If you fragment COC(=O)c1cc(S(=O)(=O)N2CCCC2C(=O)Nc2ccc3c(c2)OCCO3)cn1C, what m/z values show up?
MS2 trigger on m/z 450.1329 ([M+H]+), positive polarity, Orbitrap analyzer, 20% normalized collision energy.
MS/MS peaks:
70.0648 23 C4H8N+
202.0169 12 C7H8NO4S+
271.0748 100 C11H15N2O4S+
450.1331 4 C20H24N3O7S+
